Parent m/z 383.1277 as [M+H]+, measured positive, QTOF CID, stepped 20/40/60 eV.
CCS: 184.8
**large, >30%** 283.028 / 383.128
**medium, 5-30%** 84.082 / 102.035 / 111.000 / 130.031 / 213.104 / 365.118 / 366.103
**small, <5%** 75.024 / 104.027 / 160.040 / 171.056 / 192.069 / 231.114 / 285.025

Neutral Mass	382.1197
Formula	C20H19ClN4O2
Groups	amide, secondary amine, benzene ring, pyrrolidine, aryl chloride
Smiles	O=C(NCC1CCCN1)c1ccccc1-c1nc(-c2cccc(Cl)c2)no1
